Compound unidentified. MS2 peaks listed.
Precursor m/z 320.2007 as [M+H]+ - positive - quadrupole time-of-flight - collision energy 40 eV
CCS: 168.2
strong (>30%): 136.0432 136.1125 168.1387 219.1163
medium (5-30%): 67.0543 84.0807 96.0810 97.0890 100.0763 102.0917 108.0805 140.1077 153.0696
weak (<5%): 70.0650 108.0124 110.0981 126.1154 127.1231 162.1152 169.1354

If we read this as [M+H]+, the neutral should be 320.2007 - 1.0073 = 319.1934 Da.
Formula: C14H29N3O3S, +1.4 ppm, RDBE 2 (one of 15 candidates at 10 ppm).
Fragment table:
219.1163 C9H19N2O2S+, loss of C5H11NO
168.1387 C10H18NO+, loss of C4H12N2O2S
140.1077 C8H14NO+, loss of C6H16N2O2S
136.1125 C9H14N+, loss of C5H16N2O3S
136.0432 C4H10NO2S+, loss of C10H20N2O
96.0810 C6H10N+, loss of C8H20N2O3S
84.0807 C5H10N+, loss of C9H20N2O3S
Parts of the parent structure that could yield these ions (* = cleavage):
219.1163 *C1CCCC1NCCNS(=O)(=O)CC
168.1387 *C1CCCC1N1CCC(OC)C1
140.1077 *CCC(*)N1CCC(OC)C1
136.1125 *C1CCN(C2CCCC2*)C1
Taken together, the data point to CCS(=O)(=O)NCCNC1CCCC1N1CCC(OC)C1 (C14H29N3O3S).
